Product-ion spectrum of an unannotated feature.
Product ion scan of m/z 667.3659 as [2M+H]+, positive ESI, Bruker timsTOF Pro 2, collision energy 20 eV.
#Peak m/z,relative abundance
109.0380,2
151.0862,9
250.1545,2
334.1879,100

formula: C16H23N5O3
smiles: Cc1noc(C2C(C)OCCN2C(=O)c2cnn(C(C)C)c2C)n1
